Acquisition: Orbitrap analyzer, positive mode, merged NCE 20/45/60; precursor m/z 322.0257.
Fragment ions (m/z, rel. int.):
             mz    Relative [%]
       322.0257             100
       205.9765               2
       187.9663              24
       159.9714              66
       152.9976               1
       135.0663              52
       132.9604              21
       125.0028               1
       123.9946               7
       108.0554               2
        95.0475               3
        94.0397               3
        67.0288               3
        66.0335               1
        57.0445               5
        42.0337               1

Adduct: [M+H]+
Formula: C13H9Cl2N5O
Name: N-(2,3-Dichlorophenyl)-3-methyl-[1,2,4]triazolo[4,3-b]pyridazine-6-carboxamide
Smiles: Cc1nnc2ccc(C(=O)Nc3cccc(Cl)c3Cl)nn12
